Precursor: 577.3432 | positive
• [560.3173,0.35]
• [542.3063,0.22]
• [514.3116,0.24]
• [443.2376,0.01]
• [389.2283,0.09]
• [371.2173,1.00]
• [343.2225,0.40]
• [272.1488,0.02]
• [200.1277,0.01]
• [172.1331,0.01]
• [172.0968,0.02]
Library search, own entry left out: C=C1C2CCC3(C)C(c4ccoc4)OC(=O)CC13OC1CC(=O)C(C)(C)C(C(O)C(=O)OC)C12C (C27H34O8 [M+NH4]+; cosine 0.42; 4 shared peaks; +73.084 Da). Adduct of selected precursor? [M+NH4]+. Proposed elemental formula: C26H45N3O10. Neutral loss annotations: H3N (ammonia from the adduct) to 560.3173. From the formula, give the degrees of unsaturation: 6. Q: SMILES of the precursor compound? CC(O)C(=O)NC(C(=O)OC(C(=O)NC(C(=O)OC(C)C(=O)NC(C(=O)O)C(C)C)C(C)C)C(C)C)C(C)C. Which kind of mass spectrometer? Orbitrap ID-X. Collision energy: NCE 15%.
